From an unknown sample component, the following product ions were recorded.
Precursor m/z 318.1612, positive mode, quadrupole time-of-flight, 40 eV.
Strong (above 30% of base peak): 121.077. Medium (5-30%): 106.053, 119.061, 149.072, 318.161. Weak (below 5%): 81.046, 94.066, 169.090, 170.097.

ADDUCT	[M+H]+
FORMULA	C20H19N3O
SMILES	O=C(Nc1ccc(-c2ccccc2)cc1)C1CCn2ccnc2C1
